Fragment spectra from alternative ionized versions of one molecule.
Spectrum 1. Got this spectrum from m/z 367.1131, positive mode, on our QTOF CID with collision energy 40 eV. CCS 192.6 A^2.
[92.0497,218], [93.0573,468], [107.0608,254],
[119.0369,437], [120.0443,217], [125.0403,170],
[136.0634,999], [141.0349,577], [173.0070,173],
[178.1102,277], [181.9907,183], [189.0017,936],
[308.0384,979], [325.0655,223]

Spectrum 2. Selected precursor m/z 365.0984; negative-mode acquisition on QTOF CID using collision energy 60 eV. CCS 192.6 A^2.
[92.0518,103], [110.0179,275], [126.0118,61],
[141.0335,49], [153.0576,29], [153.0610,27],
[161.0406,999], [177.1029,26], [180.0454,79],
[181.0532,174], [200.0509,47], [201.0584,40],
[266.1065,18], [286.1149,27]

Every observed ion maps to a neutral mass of 366.1058 from 367.1131 as [M+H]+, 366.1057 from 365.0984 as [M-H]-.
Molecular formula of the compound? C17H19FN2O4S
Interpreted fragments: from the [M-H]- precursor, 110.0179 C6H3FO-
Write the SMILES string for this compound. COc1ccc(S(=O)(=O)Nc2ccc(C(=O)NC(C)C)cc2)c(F)c1
